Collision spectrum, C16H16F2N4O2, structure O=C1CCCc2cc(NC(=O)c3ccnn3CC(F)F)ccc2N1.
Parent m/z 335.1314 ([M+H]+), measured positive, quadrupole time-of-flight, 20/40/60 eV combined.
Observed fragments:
strong (>30%): 335.1321 [C16H17F2N4O2+] 159.0369 [C6H5F2N2O+]
medium (5-30%): 139.0305 [C6H4FN2O+] 185.0712 [C11H9N2O+] 317.1214 [C16H15F2N4O+] 133.0610 157.0763 [C10H9N2+] 176.0945 [C10H12N2O+]
weak (<5%): 113.0513 [C5H6FN2+] 132.0784 84.0248
